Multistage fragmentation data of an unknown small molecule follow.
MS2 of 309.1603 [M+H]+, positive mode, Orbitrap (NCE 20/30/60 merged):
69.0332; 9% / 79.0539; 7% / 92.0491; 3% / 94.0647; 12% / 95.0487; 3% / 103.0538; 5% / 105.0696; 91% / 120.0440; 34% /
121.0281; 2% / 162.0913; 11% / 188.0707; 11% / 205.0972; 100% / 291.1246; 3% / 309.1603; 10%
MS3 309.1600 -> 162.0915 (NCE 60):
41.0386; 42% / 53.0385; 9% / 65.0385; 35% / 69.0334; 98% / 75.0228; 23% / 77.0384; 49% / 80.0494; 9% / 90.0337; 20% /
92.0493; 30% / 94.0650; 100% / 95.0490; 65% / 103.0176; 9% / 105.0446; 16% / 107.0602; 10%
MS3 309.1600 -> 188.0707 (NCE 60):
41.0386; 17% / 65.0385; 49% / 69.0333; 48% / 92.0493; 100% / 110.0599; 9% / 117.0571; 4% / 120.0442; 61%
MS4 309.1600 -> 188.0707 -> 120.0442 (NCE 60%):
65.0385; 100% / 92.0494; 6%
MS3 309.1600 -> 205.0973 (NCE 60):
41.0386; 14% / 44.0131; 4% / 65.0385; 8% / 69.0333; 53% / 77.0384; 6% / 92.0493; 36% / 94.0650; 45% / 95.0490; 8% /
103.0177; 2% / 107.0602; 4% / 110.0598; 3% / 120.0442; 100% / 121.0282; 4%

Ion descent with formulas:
C19H21N2O2+ -(C9H9NO)-> C10H12NO+
C19H21N2O2+ -(C8H11N)-> C11H10NO2+ -(C4H4O)-> C7H6NO+
C19H21N2O2+ -(C8H8)-> C11H13N2O2+
formula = C19H20N2O2
smiles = CC(NC(=O)c1ccc(NC(=O)C2CC2)cc1)c1ccccc1
